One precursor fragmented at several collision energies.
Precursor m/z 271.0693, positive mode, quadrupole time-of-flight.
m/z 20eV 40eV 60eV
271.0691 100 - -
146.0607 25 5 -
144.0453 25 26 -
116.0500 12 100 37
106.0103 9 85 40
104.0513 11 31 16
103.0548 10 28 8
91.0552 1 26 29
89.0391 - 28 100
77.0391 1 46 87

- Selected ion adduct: [M+H]+
- Assign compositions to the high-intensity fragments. 116.0500 C8H6N+; 106.0103 C3H2F2NO+; 77.0391 C6H5+
- Give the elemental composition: C12H9F3N2O2
- Write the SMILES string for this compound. O=C(NCC(F)(F)F)c1cc(-c2ccccc2)no1
